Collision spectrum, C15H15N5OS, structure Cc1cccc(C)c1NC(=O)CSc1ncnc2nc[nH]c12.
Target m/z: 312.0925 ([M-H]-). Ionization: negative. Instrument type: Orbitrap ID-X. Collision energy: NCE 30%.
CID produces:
peak_mz: 117.0201 abundance: 29 label: C5HN4-
peak_mz: 135.0306 abundance: 24
peak_mz: 149.9997 abundance: 22 label: C5H2N4S-
peak_mz: 151.0075 abundance: 93 label: C5H3N4S-
peak_mz: 163.0076 abundance: 28 label: C6H3N4S-
peak_mz: 165.0231 abundance: 122 label: C6H5N4S-
peak_mz: 191.0024 abundance: 1000 label: C7H3N4OS-
peak_mz: 238.1089 abundance: 608
peak_mz: 312.0914 abundance: 193 label: C15H14N5OS-
